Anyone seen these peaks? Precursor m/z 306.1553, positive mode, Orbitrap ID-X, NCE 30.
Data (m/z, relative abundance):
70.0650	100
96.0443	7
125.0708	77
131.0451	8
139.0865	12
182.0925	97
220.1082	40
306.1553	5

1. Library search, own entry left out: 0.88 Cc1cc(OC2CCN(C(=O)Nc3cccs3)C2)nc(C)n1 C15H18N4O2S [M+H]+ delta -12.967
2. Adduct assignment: [M+H]+
3. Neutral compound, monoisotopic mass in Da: 305.1488
4. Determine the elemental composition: C14H19N5O3
5. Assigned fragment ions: 220.1082 C11H14N3O2+, 182.0925 C8H12N3O2+, 139.0865 C7H11N2O+, 125.0708 C6H9N2O+, 96.0443 C5H6NO+, 70.0650 C4H8N+
6. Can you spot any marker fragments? 70.0650 = pyrrolinium (proline/pyrrolidine immonium)
7. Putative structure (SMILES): C(=O)(N1CCC(Oc2nc(C)cc(C)n2)C1)N1CCNC1=O
